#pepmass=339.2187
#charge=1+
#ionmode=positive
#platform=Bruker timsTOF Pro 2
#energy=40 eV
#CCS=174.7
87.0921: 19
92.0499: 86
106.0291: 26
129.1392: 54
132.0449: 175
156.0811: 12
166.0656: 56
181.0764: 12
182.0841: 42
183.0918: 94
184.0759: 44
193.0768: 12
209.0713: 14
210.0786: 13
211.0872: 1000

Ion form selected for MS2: [M+H]+. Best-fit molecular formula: C20H26N4O. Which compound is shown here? 2-[4-(propan-2-yl)piperazine-1-carbonyl]-N-[(pyridin-3-yl)methyl]aniline. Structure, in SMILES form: CC(C)N1CCN(C(=O)c2ccccc2NCc2cccnc2)CC1.
